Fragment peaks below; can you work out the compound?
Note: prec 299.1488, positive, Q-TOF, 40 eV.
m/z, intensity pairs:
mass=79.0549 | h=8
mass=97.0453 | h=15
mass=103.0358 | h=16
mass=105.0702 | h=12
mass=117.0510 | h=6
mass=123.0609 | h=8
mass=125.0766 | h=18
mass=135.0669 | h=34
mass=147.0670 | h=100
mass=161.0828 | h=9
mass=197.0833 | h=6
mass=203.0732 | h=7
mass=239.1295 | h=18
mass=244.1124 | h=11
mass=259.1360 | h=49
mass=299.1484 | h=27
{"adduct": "[M+H]+", "neutral_mass": "298.1405", "fragments": "259.1360 C14H16FN4+, 244.1124 C13H13FN4+, 239.1295 C14H15N4+, 147.0670 C7H7N4+, 135.0669 C6H7N4+, 125.0766 C8H10F+, 103.0358 C5H5F2+, 97.0453 C6H6F+", "formula": "C14H17F3N4", "smiles": "Cc1cc(C#N)nc(N2CCC(C(F)(F)F)C(C)(C)C2)n1"}
